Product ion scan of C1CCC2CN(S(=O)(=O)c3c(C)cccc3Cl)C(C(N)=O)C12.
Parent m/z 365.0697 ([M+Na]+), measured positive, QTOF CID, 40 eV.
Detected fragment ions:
strong (>30%): 132.0793 [C7H11NNa+] 365.0717 [C15H19ClN2NaO3S+]
medium (5-30%): 176.0931 [C8H13N2NaO+] 303.0623 148.0754 133.0931 127.0104 127.0139
